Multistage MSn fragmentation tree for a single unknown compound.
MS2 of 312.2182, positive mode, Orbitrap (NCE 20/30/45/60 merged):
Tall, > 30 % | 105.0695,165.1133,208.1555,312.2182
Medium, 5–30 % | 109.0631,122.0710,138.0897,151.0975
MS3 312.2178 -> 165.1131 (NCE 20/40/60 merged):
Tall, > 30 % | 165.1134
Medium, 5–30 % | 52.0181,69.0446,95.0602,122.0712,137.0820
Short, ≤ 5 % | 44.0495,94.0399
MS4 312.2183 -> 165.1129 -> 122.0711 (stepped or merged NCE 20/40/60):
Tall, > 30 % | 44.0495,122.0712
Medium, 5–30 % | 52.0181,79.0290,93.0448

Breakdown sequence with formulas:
C18H26N5+ -(C10H13N)-> C8H13N4+ -(C2H5N)-> C6H8N3+
Adduct: [M+H]+
Formula: C18H25N5
Name: N,N-dimethyl-6-[4-(1-phenylethyl)piperazin-1-yl]pyridazin-3-amine
Smiles: CC(c1ccccc1)N1CCN(c2ccc(N(C)C)nn2)CC1
